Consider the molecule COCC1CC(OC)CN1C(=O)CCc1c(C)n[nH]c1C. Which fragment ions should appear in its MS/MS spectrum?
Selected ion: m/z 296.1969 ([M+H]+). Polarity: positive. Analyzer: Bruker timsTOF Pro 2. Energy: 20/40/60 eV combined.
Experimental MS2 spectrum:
> (68.050, 0.045)
> (80.050, 0.060)
> (82.066, 0.244)
> (109.076, 1.000)
> (114.092, 0.567)
> (146.118, 0.814)
> (151.087, 0.030)
> (156.102, 0.233)
> (264.171, 0.372)
> (296.197, 0.621)
CCS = 165.2
